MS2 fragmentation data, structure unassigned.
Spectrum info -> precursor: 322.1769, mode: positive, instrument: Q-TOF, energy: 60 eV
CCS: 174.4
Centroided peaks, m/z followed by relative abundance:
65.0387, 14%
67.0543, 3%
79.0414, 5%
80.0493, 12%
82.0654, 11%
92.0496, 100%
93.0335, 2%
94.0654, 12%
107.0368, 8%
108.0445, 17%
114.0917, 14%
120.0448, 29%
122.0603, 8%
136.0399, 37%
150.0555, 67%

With [M+H]+ as the ion type, we get M = 322.1769 - 1.0073 = 321.1696.
Against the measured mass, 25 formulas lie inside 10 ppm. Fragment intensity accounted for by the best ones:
C16H23N3O4 +2.4 ppm, 95%
C14H20FN7O -5.3 ppm, 69%
C9H20FN9O3 +7.2 ppm, 61%
Selected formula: C16H23N3O4 (error +2.4 ppm, RDBE 7).
Main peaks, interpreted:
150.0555 C8H8NO2+, loss of C8H16N2O2
136.0399 C7H6NO2+, loss of C9H18N2O2
120.0448 C7H6NO+, loss of C9H18N2O3
114.0917 C6H12NO+, loss of C10H12N2O3
108.0445 C6H6NO+, loss of C10H18N2O3
94.0654 C6H8N+, loss of C10H16N2O4
92.0496 C6H6N+, loss of C10H18N2O4
80.0493 C5H6N+, loss of C11H18N2O4
65.0387 C5H5+, loss of C11H19N3O4
Fragment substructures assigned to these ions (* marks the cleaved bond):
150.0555 *C(=O)c1ccc(C)nc1OC
120.0448 *c1ccc(C)nc1OC
114.0917 *N1CCCC1(*)COC
94.0654 *c1ccc(C)nc1*
Which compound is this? 1-(2-methoxy-6-methylpyridine-3-carbonyl)-2-(methoxymethyl)-N-methylpyrrolidine-2-carboxamide, C16H23N3O4, SMILES CNC(=O)C1(COC)CCCN1C(=O)c1ccc(C)nc1OC.
